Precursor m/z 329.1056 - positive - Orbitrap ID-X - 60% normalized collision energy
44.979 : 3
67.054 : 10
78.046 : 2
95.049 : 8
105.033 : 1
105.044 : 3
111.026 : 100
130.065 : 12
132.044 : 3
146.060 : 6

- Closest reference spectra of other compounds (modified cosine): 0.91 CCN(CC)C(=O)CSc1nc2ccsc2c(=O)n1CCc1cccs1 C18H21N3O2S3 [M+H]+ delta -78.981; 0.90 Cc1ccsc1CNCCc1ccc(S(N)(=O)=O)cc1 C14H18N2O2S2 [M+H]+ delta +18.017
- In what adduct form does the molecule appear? [M+H]+
- Write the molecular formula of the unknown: C16H16N4O2S
- Main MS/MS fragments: 111.026 C6H7S+
- What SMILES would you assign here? O=C(CCn1nnc2ccccc2c1=O)NCCc1cccs1
